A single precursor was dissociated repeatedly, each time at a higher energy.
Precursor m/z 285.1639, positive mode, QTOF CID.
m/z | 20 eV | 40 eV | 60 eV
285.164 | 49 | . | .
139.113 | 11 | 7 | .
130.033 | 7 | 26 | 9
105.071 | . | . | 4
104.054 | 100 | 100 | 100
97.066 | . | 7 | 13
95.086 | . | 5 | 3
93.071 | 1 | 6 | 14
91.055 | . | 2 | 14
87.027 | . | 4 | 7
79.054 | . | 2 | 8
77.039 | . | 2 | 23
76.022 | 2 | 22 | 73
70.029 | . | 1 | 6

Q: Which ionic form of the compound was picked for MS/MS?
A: [M+H]+
Q: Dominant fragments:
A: 139.113 C9H15O+, 130.033 C5H8NOS+, 104.054 C4H10NS+, 97.066 C6H9O+, 93.071 C7H9+, 91.055 C7H7+, 77.039 C6H5+, 76.022 C2H6NS+
Q: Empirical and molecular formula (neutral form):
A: C14H24N2O2S
Q: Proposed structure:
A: C1CN(C(=O)NC2C3CCCOC3C2(C)C)CCS1
